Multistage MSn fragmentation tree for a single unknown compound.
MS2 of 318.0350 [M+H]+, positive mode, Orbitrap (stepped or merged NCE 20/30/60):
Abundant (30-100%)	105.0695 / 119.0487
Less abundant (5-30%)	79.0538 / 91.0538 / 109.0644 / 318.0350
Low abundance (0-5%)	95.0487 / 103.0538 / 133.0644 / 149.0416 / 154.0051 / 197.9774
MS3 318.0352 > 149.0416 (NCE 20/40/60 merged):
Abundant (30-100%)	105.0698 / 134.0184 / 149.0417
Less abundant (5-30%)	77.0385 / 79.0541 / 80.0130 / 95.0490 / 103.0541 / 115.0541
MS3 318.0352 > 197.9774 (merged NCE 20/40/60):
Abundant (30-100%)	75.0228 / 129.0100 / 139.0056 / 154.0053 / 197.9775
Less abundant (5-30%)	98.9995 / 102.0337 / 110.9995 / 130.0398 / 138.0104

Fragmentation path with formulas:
C16H13ClNO2S+ -(C7H4ClNO2)-> C9H9S+
C16H13ClNO2S+ -(C8H8O)-> C8H5ClNOS+
formula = C16H12ClNO2S
smiles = Cc1ccc(C(=O)CSc2nc3cc(Cl)ccc3o2)cc1
name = 2-[(5-chloro-1,3-benzoxazol-2-yl)sulfanyl]-1-(4-methylphenyl)ethanone
